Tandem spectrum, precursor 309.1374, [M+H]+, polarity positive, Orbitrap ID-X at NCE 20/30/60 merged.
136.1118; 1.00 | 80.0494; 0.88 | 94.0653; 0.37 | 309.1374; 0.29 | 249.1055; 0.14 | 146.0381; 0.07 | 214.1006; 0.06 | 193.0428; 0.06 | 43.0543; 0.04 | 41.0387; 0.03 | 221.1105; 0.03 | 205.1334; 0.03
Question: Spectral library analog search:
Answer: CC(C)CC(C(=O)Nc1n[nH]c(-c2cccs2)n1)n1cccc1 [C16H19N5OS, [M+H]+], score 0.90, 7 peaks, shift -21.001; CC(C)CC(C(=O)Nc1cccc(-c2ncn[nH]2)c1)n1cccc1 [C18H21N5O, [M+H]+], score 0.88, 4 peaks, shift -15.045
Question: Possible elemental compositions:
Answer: C14H20N4O2S (-1.9 ppm), C12H14F2N8 (-2.7 ppm), C22H16N2 (-4.0 ppm); 15 CHNOPSFCl formulas within 5 ppm
Question: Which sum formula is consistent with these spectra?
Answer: C14H20N4O2S
Question: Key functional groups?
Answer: amide, methoxy
Question: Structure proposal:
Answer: s1c(COC)nnc1NC(=O)C(CC(C)C)n1cccc1
